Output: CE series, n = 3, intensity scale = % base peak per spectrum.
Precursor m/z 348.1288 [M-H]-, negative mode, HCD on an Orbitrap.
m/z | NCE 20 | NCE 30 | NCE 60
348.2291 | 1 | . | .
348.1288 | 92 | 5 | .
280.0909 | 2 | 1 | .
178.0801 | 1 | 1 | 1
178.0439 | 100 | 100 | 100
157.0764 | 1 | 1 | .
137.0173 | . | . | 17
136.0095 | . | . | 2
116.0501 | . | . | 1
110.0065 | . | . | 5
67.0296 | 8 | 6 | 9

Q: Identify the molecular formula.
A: C19H19N5S
Q: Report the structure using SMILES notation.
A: Cc1nc(NCc2ccccc2Cn2ccnc2)c2c(C)csc2n1
